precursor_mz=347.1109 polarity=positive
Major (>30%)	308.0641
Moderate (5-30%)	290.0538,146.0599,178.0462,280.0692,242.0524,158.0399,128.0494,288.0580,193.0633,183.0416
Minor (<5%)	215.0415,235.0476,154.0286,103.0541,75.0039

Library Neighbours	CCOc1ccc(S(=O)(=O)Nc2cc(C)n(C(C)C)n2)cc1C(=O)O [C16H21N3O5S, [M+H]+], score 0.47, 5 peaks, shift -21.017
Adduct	[M+H]+
Formula	C17H13F3N4O
Smiles	c1(C(=O)NCC=C)cnn2c(C(F)(F)F)cc(-c3ccccc3)nc12
Instrument	Orbitrap ID-X
Collision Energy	stepped or merged NCE 20/30/60
